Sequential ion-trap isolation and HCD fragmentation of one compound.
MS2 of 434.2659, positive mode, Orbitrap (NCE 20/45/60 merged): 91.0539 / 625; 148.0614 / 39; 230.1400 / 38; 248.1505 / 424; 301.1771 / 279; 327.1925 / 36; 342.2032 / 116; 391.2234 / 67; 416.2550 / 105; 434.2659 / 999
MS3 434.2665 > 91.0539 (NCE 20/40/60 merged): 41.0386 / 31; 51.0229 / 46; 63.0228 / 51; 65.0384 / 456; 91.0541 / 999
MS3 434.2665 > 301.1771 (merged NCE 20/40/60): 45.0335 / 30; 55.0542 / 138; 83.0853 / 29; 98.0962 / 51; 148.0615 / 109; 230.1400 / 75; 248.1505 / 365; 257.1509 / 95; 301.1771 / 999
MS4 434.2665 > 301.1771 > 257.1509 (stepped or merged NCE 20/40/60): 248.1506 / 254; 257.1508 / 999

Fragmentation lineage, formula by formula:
C24H32N7O+ -(C17H25N7O)-> C7H7+
C24H32N7O+ -(C9H11N)-> C15H21N6O+ -(C2H4O)-> C13H17N6+
Which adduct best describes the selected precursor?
[M+H]+
Which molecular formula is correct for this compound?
C24H31N7O
In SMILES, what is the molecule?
CC1CCN(c2nc(C(=O)N3CCN(Cc4ccccc4)CC3)nc3c2cnn3C)CC1
